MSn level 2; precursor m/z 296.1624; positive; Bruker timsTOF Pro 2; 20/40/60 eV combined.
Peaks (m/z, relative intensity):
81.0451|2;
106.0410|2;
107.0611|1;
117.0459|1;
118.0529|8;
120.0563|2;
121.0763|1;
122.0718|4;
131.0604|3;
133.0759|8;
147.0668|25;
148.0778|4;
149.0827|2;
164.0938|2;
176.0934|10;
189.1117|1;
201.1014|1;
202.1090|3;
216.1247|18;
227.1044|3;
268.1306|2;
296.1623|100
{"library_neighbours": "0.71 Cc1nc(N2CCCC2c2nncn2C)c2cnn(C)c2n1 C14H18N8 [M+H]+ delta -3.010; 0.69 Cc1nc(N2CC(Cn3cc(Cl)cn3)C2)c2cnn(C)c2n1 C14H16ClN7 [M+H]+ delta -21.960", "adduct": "[M+H]+", "formula": "C15H17N7", "fragments": "216.1247 C11H14N5+; 176.0934 C8H10N5+; 147.0668 C7H7N4+", "smiles": "Cc1nc(N2CCCC2c2ncccn2)c2cnn(C)c2n1"}
